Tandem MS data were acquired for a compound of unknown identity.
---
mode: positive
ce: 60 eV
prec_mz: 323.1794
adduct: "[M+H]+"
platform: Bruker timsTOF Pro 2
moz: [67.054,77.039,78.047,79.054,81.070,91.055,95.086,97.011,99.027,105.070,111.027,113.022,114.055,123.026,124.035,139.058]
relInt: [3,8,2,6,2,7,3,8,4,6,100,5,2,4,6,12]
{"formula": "C17H26N2O2S", "smiles": "CCC(NC(=O)N1CCC2(CCCOC2)C1)c1csc(C)c1", "name": "N-[1-(5-methylthiophen-3-yl)propyl]-7-oxa-2-azaspiro[4.5]decane-2-carboxamide"}
